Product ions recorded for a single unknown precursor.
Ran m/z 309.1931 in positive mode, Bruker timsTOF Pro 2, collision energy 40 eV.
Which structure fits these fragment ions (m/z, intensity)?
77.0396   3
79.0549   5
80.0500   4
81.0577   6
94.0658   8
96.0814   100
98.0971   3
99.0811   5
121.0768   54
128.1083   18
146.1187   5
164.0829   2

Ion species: [M+H]+. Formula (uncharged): C15H24N4O3. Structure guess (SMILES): COCC1(O)CCN(C(=O)NC2CCc3cn[nH]c3C2)CC1. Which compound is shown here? 4-hydroxy-4-(methoxymethyl)-N-(4,5,6,7-tetrahydro-1H-indazol-6-yl)piperidine-1-carboxamide.
